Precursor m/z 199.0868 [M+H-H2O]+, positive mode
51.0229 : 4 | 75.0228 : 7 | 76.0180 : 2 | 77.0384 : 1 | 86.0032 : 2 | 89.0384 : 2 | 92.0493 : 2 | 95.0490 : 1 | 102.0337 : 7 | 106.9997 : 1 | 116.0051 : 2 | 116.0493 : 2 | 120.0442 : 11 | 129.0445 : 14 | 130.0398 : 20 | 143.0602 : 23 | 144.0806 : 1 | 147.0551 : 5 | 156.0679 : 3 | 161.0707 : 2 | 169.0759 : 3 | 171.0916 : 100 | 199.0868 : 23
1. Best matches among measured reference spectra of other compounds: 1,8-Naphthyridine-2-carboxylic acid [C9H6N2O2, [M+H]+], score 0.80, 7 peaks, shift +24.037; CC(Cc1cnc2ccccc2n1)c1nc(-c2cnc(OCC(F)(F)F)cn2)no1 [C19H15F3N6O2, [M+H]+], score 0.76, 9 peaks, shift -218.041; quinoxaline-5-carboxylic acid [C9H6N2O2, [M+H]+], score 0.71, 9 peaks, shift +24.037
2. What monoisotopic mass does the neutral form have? 216.0899
3. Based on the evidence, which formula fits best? C12H12N2O2
4. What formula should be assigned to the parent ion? C12H11N2O+
5. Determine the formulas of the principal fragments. 171.0916 C11H11N2+, 156.0679 C10H8N2+, 143.0602 C9H7N2+, 129.0445 C8H5N2+, 51.0229 C4H3+
6. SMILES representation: CC(Cc1cnc2ccccc2n1)C(=O)O
7. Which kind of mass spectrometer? Orbitrap ID-X, MSn scans merged into one pseudo-MS2
8. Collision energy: merged NCE 20/30/40/60
